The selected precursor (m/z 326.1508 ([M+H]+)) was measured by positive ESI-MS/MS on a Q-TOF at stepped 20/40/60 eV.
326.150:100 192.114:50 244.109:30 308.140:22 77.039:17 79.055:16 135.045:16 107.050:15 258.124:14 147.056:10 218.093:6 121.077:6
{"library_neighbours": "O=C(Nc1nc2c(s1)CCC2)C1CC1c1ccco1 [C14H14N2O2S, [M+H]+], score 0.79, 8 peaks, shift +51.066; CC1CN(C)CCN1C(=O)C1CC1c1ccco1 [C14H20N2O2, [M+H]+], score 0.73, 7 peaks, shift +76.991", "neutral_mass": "325.1426", "formula": "C18H19N3O3", "precursor_ion": "C18H20N3O3+", "neutral_losses": "H2O (water) to 308.140", "smiles": "O=C(Nc1cccc(N2CCCNC2=O)c1)C1CC1c1ccco1"}
